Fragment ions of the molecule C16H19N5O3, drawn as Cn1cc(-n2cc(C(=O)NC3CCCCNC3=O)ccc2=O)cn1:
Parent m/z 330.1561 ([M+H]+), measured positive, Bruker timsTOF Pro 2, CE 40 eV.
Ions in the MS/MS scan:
{(84.081 100) C5H10N+;(202.062 91) C10H8N3O2+;(219.088 51) C10H11N4O2+;(174.067 25) C9H8N3O+;(161.036 9) C8H5N2O2+;(175.050 7) C9H7N2O2+;(147.057 5) C8H7N2O+;(133.040 5) C7H5N2O+;(146.067 5);(108.056 4);(122.024 3) C6H4NO2+;(201.078 3) C10H9N4O+}
Collision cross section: 185.1
